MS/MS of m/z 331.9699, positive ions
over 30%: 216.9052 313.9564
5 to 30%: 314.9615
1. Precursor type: [M+H]+
2. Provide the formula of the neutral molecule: C12H11BrClNO3
3. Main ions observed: 314.9615 C12H11BrClNO2+; 313.9564 C12H10BrClNO2+; 216.9052 C7H3BrClO+
4. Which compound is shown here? (1s,3s)-3-(4-bromo-2-chlorobenzamido)cyclobutane-1-carboxylic acid
5. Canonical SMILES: O=C(NC1CC(C(=O)O)C1)c1ccc(Br)cc1Cl
6. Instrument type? Bruker timsTOF Pro 2
7. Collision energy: 20 eV
